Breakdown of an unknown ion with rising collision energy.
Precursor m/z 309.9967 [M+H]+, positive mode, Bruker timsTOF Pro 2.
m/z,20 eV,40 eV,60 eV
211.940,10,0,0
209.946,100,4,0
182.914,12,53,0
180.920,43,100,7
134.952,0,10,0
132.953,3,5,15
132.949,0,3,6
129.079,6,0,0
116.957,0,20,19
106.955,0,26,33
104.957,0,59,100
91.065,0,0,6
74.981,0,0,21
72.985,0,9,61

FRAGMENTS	209.946 C5H5ClNO2S2+
FORMULA	C10H12ClNO4S2
SMILES	O=C(O)CN(CC1CC1)S(=O)(=O)c1ccc(Cl)s1
